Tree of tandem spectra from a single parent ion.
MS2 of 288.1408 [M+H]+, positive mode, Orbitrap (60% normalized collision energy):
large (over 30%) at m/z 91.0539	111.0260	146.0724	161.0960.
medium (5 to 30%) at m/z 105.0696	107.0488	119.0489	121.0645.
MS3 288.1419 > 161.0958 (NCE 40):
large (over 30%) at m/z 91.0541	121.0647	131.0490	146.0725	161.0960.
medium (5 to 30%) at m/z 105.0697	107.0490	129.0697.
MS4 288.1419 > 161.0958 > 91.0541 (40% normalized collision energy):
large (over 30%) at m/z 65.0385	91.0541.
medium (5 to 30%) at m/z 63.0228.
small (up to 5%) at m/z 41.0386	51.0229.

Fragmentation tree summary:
C17H22NOS+ -(C6H9NS)-> C11H13O+ -(C4H6O)-> C7H7+
{"formula": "C17H21NOS", "class": "Tetralins", "smiles": "COc1cccc2c1CCC(NCCc1cccs1)C2"}
